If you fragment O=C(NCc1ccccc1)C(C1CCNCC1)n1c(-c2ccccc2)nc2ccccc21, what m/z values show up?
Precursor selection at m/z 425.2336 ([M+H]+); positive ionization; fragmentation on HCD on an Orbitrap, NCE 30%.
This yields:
dominant (>30%): 231.149 [C14H19N2O+]
intermediate (5-30%): 91.054 [C7H7+] / 195.092 [C13H11N2+]
minor (<5%): 425.234 [C27H29N4O+]
